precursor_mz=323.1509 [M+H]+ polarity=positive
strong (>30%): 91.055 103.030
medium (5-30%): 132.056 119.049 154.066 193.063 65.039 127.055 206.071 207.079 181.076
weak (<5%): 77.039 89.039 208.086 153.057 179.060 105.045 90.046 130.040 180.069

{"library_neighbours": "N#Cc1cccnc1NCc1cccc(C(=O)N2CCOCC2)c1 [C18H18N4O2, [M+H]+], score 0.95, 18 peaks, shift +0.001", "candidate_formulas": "C18H18N4O2 (+2.0 ppm), C16H23N2O3P (-3.1 ppm), C14H26O6S (-4.3 ppm), C10H23ClN8S (-5.8 ppm), C11H23FN6S2 (+8.3 ppm); 39 CHNOPSFCl formulas within 10 ppm", "formula": "C18H18N4O2", "fragments": "154.066 C11H8N+, 132.056 C7H6N3+, 119.049 C8H7O+, 103.030 C6H3N2+, 91.055 C7H7+", "diagnostic_ions": "91.055 = benzyl/tropylium; 77.039 = phenyl", "smiles": "N1(C(=O)c2cccc(CNc3ccc(C#N)cn3)c2)CCOCC1", "instrument": "Bruker timsTOF Pro 2", "collision_energy": "60 eV", "ccs": "182.3"}
